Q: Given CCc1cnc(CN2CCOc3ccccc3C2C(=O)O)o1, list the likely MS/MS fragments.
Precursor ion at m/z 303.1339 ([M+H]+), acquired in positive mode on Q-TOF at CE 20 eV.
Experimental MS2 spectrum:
tall (> 30 %): [257.129 [C15H17N2O2+]; 110.061 [C6H8NO+]]
medium (5–30 %): [206.082 [C11H12NO3+]; 303.134 [C16H19N2O4+]; 194.082 [C10H12NO3+]; 148.077 [C9H10NO+]; 178.087 [C10H12NO2+]]
short (≤ 5 %): [259.145 [C15H19N2O2+]]
CCS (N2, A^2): 168.7
